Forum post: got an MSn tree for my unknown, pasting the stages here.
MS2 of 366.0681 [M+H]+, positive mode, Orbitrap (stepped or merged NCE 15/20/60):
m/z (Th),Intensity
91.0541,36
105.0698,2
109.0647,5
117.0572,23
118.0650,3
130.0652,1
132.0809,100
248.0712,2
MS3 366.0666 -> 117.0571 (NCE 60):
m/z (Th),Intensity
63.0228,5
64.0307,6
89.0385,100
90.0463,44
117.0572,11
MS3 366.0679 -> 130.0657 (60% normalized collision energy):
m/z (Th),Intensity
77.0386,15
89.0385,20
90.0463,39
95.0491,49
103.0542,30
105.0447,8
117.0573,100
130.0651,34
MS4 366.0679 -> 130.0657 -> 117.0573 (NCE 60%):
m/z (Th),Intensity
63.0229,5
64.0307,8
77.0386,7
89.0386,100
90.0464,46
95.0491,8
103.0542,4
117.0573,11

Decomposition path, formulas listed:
C16H17ClN3O3S+ -(C8H10ClN2O3S)-> C8H7N+
C16H17ClN3O3S+ -(C7H9ClN2O3S)-> C9H8N+ -(CH)-> C8H7N+
formula: C16H16ClN3O3S
smiles: CC1Cc2ccccc2N1NC(=O)c1ccc(Cl)c(S(N)(=O)=O)c1
name: Indapamide
